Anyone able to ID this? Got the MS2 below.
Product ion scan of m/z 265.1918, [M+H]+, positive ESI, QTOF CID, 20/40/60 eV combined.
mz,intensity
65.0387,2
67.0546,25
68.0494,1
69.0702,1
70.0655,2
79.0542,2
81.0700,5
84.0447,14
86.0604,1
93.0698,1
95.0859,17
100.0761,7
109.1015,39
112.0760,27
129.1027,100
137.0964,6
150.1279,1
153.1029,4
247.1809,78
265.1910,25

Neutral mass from [M+H]+: 265.1918 - 1.0073 = 264.1845 Da.
Only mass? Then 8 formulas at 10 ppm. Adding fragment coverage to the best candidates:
C12H25FN2O3 -1.5 ppm, 33%
C15H24N2O2 +2.8 ppm, 100%
C8H21FN8O +8.7 ppm, 97%
C12H28N2O2S -9.9 ppm, 33%
Best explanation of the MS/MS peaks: C15H24N2O2 (+2.8 ppm, RDBE 5).
Working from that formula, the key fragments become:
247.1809 C15H23N2O+, loss of water (H2O)
129.1027 C6H13N2O+, loss of C9H12O
112.0760 C6H10NO+, loss of C9H15NO
109.1015 C8H13+, loss of C7H12N2O2
67.0546 C5H7+, loss of C10H18N2O2
The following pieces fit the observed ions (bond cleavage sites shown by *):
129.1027 *NCCC1CCC(=O)N1
112.0760 *CCC1CCC(=O)N1
109.1015 *CC1CC2CCC1C2
67.0546 *C1CCC(*)C1
Identified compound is 2-{bicyclo[2.2.1]heptan-2-yl}-N-{2-[(2S)-5-oxopyrrolidin-2-yl]ethyl}acetamide; C15H24N2O2; O=C(CC1CC2CCC1C2)NCCC1CCC(=O)N1
Without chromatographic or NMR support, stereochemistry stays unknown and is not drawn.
